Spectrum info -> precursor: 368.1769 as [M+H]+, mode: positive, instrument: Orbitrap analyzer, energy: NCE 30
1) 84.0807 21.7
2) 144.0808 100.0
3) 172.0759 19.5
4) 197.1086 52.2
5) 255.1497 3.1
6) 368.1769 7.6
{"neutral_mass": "367.1696", "candidate_formulas": "C21H22FN3O2 (+0.1 ppm), C14H30N3O4PS (+0.4 ppm), C16H31ClNO4P (+4.6 ppm); 32 CHNOPSFCl formulas within 5 ppm", "formula": "C21H22FN3O2", "fragments": "255.1497 C16H19N2O+; 197.1086 C10H14FN2O+; 172.0759 C11H10NO+; 144.0808 C10H10N+; 84.0807 C5H10N+", "rdbe": "12", "smiles": "Cn1cc(CC(=O)N2CCC(COc3ccc(F)cn3)C2)c2ccccc21"}
